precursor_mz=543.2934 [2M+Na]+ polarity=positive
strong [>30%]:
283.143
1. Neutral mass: 260.1525
2. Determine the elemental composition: C15H20N2O2
3. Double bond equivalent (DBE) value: 7
4. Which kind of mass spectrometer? Bruker timsTOF Pro 2
5. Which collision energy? stepped 20/40/60 eV
6. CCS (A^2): 225.9
